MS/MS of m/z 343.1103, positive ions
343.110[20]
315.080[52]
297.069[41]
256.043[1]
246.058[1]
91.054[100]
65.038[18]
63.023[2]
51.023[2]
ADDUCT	[M+H]+
FORMULA	C18H18N2O3S
FRAGMENTS	315.080 C16H15N2O3S+; 297.069 C16H13N2O2S+; 91.054 C7H7+
SMILES	CCOC(=O)c1sc(C)c2c(=O)n(Cc3ccccc3)c(C)nc12
INSTRUMENT	Orbitrap ID-X, MSn scans merged into one pseudo-MS2
COLLISION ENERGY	stepped or merged NCE 20/30/40/60
